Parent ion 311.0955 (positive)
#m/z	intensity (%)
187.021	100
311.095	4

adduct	[M+H]+
neutral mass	310.0888
candidate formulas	C6H18ClF2N6O2P (-1.0 ppm), C7H18Cl2F2N6O (-1.6 ppm), C16H14N4OS (-2.0 ppm), C11H14F4N4S (+2.2 ppm), C18H15ClN2O (+3.0 ppm); 28 CHNOPSFCl formulas within 5 ppm
formula	C16H14N4OS
fragments	187.021 C11H7OS+
smiles	O=C(c1ccc(-c2ccsc2)cc1)N1CC(n2nccn2)C1
instrument	Orbitrap ID-X
collision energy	20% (normalized)
